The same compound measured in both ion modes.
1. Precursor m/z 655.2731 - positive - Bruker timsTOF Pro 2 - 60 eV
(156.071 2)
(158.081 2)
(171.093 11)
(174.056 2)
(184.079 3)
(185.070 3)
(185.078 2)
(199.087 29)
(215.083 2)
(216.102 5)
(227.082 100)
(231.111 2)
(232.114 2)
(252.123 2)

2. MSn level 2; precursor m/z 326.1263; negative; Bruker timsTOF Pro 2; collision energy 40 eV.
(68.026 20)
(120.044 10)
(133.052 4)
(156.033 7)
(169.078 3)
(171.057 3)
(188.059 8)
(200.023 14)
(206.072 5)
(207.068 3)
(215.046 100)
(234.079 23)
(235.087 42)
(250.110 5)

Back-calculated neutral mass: 327.1329 from 655.2731 as [2M+H]+, 327.1336 from 326.1263 as [M-H]-.
Which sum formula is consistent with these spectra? C16H17N5O3
Exercise: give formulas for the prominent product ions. from the [2M+H]+ precursor, 227.082 C13H11N2O2+; 199.087 C12H11N2O+; 171.093 C11H11N2+
What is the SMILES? COC(=O)c1c(NC(=O)C(C)n2cncn2)c2ccccc2n1C
